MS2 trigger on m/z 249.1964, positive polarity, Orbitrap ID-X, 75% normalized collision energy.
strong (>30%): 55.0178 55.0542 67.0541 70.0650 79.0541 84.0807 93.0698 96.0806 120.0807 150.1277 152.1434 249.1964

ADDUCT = [M+H]+
FORMULA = C15H24N2O
PRECURSOR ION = C15H25N2O+
FRAGMENTS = 152.1434 C10H18N+, 120.0807 C8H10N+, 96.0806 C6H10N+, 84.0807 C5H10N+, 79.0541 C6H7+, 70.0650 C4H8N+, 67.0541 C5H7+, 55.0542 C4H7+
DIAGNOSTIC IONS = 84.0807 = tetrahydropyridinium (piperidine type)
CLASS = Alkaloids and derivatives > Lupin alkaloids > Matrine alkaloids
SMILES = O=C1CCCC2C3CCCN4CCCC(CN12)C34
MAIN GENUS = Sophora
